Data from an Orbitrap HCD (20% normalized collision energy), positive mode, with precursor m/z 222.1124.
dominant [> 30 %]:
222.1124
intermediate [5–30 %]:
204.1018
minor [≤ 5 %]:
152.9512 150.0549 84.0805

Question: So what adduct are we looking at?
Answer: [M+H]+
Question: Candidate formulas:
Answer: C12H15NO3 (-0.3 ppm), C10H17F2NS (+0.7 ppm), C7H16ClN5O (+3.6 ppm), C6H16N5O2P (+4.4 ppm)
Question: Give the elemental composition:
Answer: C12H15NO3
Question: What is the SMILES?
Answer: O=C(O)c1ccc(N2CCC(O)CC2)cc1
